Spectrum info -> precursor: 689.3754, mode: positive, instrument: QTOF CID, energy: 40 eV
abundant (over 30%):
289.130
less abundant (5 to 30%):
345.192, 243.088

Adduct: [2M+H]+
Neutral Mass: 344.1848
Formula: C18H24N4O3
Rdbe: 9
Smiles: c1(C(=O)N(CC)c2cccc(C(=O)OCC)c2)ncn(C(C)(C)C)n1
Name: ethyl 3-(N-ethyl-1-tert-butyl-1H-1,2,4-triazole-3-amido)benzoate
